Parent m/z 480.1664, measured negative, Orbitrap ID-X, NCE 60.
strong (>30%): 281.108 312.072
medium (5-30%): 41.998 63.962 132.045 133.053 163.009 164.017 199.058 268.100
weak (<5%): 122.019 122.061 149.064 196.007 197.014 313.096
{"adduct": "[M-H]-", "formula": "C27H31NO3S2", "diagnostic_ions": "41.998 = cyanate", "smiles": "c1(-c2ccccc2)ccc(CSCc2ccc(C(=O)NS(=O)(=O)CCCCCC)cc2)cc1"}
